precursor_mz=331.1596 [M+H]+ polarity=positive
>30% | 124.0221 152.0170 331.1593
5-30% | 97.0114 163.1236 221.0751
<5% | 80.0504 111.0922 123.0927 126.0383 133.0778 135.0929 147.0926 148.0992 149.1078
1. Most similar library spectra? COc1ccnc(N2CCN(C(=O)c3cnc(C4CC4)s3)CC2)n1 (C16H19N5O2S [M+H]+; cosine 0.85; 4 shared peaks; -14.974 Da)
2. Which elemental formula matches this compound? C17H22N4OS
3. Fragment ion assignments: 221.0751 C11H13N2OS+, 163.1236 C10H15N2+, 152.0170 C7H6NOS+, 124.0221 C6H6NS+
4. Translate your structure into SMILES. c1nc(C2CC2)sc1C(=O)N1CCCC1c1c(C)nn(C)c1C
5. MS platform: Bruker timsTOF Pro 2
6. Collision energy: stepped 20/40/60 eV
7. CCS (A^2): 183.9
